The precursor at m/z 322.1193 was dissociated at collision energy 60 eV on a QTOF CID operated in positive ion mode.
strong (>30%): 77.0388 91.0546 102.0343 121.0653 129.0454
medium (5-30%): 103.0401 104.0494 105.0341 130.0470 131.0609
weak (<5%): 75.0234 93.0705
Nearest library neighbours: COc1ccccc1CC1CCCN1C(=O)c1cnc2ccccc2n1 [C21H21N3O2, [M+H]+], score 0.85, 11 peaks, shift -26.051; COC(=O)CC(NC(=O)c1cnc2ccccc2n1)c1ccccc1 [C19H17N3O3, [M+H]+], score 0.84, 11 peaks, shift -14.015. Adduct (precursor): [M+H]+. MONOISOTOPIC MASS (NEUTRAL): 321.1113. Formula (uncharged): C18H15N3O3. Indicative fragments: 91.0546 = benzyl/tropylium, 77.0388 = phenyl. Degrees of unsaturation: 13. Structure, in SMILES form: COC(=O)C(NC(=O)c1cnc2ccccc2n1)c1ccccc1.
